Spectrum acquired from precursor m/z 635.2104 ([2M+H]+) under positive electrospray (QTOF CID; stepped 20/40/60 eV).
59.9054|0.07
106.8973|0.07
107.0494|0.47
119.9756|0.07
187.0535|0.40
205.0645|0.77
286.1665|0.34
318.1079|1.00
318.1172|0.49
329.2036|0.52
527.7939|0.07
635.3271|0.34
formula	C15H15N3O5
fragments	318.1079 C15H16N3O5+
smiles	OC(=O)C1CN(C(=O)c2cnc3cc(C)ccn3c2=O)CCO1
